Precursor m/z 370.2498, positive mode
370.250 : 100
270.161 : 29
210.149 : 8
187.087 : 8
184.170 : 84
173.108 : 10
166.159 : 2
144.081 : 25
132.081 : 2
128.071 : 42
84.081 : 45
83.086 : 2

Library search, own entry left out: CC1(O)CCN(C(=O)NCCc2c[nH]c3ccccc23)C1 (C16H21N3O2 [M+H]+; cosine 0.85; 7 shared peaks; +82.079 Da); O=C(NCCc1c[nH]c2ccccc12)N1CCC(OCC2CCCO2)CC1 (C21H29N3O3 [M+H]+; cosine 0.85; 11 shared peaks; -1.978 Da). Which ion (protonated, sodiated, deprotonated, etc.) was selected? [M+H]+. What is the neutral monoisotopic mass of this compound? 369.2416. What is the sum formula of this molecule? C22H31N3O2. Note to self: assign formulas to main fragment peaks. 184.170 C11H22NO+; 128.071 C6H10NO2+; 84.081 C5H10N+. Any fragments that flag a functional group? 84.081 = tetrahydropyridinium (piperidine type). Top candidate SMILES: O=C(NCCc1c[nH]c2ccccc12)N1CCC(OCC2CCCC2)CC1. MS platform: Bruker timsTOF Pro 2. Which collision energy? 20 eV. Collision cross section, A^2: 195.5.
